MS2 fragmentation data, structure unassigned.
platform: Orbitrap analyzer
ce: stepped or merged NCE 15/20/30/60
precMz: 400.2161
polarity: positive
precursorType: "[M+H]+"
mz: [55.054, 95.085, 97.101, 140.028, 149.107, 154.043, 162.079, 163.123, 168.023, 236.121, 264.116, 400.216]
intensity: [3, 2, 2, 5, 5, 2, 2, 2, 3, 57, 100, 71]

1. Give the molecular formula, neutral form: C21H29N5OS
2. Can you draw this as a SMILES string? CCC1CCCCN1c1cc(SCC(=O)Nc2ccc(N(C)C)cc2)ncn1
3. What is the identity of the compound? N-[4-(DIMETHYLAMINO)PHENYL]-2-{[6-(2-ETHYLPIPERIDIN-1-YL)PYRIMIDIN-4-YL]SULFANYL}ACETAMIDE
